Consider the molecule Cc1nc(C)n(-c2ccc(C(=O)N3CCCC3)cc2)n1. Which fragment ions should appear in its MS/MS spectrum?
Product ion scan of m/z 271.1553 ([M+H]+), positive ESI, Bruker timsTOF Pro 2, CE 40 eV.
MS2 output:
Tall (above 30% of base peak): 173.0959 / 271.1561 [C15H19N4O+]
Medium (5-30%): 131.0499 [C9H7O+] / 131.0614 / 159.0568 / 202.0985 [C11H12N3O+] / 243.1246 [C13H15N4O+]
Short (below 5%): 92.0505 [C6H6N+] / 98.0611 [C5H8NO+] / 98.0723 [C4H8N3+] / 103.0557 / 105.0709 / 133.0773 / 146.0972 [C10H12N+] / 172.0878 [C10H10N3+] / 229.1079 [C12H13N4O+]
CCS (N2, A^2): 173.7
